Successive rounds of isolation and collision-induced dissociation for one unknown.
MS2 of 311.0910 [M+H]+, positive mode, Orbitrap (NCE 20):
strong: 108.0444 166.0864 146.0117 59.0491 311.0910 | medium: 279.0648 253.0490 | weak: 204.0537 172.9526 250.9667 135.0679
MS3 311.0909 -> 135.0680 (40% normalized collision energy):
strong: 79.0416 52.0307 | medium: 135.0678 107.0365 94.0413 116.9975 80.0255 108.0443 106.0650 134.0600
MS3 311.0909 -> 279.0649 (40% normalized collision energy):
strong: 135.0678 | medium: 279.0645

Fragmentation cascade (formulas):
C13H16ClN4O3+ -(CH4O)-> C12H12ClN4O2+
Which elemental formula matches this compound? C13H15ClN4O3. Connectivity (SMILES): COCCOc1ccc(CNc2cn[nH]c(=O)c2Cl)cn1.
